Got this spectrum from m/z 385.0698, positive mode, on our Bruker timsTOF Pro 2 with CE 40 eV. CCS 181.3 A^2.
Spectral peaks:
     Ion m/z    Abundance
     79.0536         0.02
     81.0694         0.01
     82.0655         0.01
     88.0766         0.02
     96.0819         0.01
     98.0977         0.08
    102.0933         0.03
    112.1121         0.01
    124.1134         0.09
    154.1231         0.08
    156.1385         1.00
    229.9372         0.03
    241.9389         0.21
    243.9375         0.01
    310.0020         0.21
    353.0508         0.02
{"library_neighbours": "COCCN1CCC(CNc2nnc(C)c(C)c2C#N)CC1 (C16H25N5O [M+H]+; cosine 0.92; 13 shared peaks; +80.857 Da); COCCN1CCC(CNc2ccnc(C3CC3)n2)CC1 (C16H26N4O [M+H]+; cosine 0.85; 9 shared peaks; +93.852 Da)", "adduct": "[M+H]+", "neutral_mass": "384.0619", "formula": "C15H21BrN4OS", "precursor_ion": "C15H22BrN4OS+", "smiles": "COCCN1CCC(CNc2ncnc3cc(Br)sc23)CC1"}
